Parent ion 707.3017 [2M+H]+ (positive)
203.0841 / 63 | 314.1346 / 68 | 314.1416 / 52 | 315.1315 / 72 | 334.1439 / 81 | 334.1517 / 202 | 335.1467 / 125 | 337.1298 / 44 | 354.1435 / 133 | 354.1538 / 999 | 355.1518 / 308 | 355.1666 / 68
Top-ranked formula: C16H18F3N5O
Can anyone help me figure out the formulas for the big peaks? 354.1538 C16H19F3N5O+; 314.1416 C16H17FN5O+
Identify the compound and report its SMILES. O=c1c(NCC2CCc3nc(C(F)(F)F)cn3C2)nccn1C1CC1
Instrument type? Bruker timsTOF Pro 2
Which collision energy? 60 eV
Collision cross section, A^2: 234.4
